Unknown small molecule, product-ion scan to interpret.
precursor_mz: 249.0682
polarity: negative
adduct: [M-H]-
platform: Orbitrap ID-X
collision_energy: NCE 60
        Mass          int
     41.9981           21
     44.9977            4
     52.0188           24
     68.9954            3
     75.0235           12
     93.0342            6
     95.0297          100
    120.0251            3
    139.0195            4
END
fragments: 120.0251 C7H3FN-; 95.0297 C6H4F-; 75.0235 C6H3-; 52.0188 C3H2N-; 44.9977 CHO2-; 41.9981 CNO-
diagnostic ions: 41.9981 = cyanate
formula: C12H11FN2O3
smiles: O=C1CCC(C(=O)O)=NN1Cc1ccc(F)cc1
